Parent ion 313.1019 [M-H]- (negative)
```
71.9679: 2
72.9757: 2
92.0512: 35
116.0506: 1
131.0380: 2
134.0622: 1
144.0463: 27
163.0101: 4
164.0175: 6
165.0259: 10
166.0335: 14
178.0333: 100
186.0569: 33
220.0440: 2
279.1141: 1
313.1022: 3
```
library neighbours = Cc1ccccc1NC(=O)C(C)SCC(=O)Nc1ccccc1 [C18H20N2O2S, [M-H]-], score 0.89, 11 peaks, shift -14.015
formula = C17H18N2O2S
fragments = 178.0333 C9H8NOS-; 166.0335 C8H8NOS-; 165.0259 C8H7NOS-; 164.0175 C8H6NOS-; 163.0101 C8H5NOS-; 92.0512 C6H6N-
smiles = c1(NC(=O)CSC(C)C(=O)Nc2ccccc2)ccccc1
name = N-phenyl-2-{[(phenylcarbamoyl)methyl]sulfanyl}propanamide
instrument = Bruker timsTOF Pro 2
collision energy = stepped 20/40/60 eV
ccs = 174.9
